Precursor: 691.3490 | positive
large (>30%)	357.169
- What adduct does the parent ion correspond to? [2M+Na]+
- Best-fit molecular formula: C20H22N4O
- Can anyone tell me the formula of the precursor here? C40H44N8NaO2+
- Total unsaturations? 12
- Instrument: Bruker timsTOF Pro 2
- CE: 20 eV
- CCS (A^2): 261.9
